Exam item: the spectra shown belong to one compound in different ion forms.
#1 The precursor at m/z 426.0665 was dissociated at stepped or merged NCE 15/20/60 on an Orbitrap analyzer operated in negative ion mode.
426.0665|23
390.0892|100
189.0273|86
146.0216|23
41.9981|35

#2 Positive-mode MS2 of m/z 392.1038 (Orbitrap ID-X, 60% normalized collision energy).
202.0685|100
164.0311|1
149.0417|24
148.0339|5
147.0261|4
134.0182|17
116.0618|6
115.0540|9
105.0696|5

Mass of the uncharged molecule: 391.0971 from 426.0665 as [M+Cl]-; 391.0965 from 392.1038 as [M+H]+.
- Composition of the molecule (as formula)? C19H16F3N3OS
- Assign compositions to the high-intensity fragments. from the [M+H]+ precursor, 202.0685 C12H12NS+
- Please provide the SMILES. Cc1sc(CCNC(=O)c2ccc(C(F)(F)F)nc2)nc1-c1ccccc1
